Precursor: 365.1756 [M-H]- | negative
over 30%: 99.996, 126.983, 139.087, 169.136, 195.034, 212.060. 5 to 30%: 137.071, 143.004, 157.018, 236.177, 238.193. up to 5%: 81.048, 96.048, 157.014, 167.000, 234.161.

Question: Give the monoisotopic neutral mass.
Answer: 366.1823
Question: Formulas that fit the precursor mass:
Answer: C18H27ClN4O2 (+1.7 ppm), C17H31ClO6 (+5.4 ppm), C14H31N4O3PS (-7.0 ppm); 60 CHNOPSFCl formulas within 10 ppm
Question: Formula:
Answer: C18H27ClN4O2
Question: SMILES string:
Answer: CC(C(=O)NC1CCN(C(=O)c2cc(Cl)c[nH]2)C1)N1CCCCCC1
Question: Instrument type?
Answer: Bruker timsTOF Pro 2
Question: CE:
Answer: 60 eV
Question: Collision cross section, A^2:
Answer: 183.6
